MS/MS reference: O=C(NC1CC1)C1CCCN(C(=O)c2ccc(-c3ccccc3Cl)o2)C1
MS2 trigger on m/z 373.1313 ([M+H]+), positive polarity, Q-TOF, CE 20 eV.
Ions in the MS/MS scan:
|mz|norm. int.|
|:-:|:-:|
|316.0740|999|
|373.1322|826|
|195.1142|406|
|205.0064|315|
|288.0795|93|
|138.0559|70|
|355.1217|62|
|94.0657|46|
|112.0767|34|
|167.1189|24|
